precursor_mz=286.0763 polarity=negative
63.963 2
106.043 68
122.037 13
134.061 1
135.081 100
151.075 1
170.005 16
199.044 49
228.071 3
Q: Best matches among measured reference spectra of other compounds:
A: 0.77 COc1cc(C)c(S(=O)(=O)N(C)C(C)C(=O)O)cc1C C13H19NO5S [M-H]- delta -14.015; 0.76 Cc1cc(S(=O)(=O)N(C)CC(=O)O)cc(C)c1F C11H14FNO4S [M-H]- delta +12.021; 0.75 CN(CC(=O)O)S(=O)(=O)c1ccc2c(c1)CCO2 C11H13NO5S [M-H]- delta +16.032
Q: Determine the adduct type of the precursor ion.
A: [M-H]-
Q: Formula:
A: C12H17NO5S
Q: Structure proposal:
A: CCOc1ccc(S(=O)(=O)N(C)CC(=O)O)c(C)c1
Q: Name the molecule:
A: 2-(N-methyl-4-ethoxy-2-methylbenzenesulfonamido)acetic acid
Q: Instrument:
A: Bruker timsTOF Pro 2
Q: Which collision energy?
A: 40 eV
Q: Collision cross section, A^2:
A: 169.0
